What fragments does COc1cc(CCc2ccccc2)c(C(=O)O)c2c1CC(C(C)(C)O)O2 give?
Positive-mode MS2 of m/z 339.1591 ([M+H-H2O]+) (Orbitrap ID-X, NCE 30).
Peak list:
267.102 <100> = C17H15O3+;
321.149 <35> = C21H21O3+;
105.070 <28> = C8H9+;
279.102 <26> = C18H15O3+;
201.055 <12> = C12H9O3+;
339.159 <11> = C21H23O4+;
243.102 <11> = C15H15O3+;
91.054 <8> = C7H7+
